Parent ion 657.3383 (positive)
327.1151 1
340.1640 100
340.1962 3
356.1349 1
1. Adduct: [2M+Na]+
2. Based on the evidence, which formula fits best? C17H23N3O3
3. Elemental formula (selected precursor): C34H46N6NaO6+
4. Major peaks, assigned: 340.1640 C17H23N3NaO3+
5. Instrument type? Bruker timsTOF Pro 2
6. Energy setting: stepped 20/40/60 eV
7. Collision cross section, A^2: 239.6
